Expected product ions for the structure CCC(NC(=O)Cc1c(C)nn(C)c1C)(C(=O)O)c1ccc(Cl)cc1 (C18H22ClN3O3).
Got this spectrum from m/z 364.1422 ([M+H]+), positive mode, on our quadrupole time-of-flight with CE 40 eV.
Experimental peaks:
m/z = 123.0923; intensity = 1000; ion = C7H11N2+
m/z = 125.0157; intensity = 98; ion = C7H6Cl+
m/z = 141.0107; intensity = 84; ion = C7H6ClO+
m/z = 151.0874; intensity = 68; ion = C8H11N2O+
m/z = 168.0572; intensity = 44; ion = C9H11ClN+
m/z = 168.1138; intensity = 727; ion = C8H14N3O+
m/z = 169.0977; intensity = 115
m/z = 318.1361; intensity = 42; ion = C17H21ClN3O+
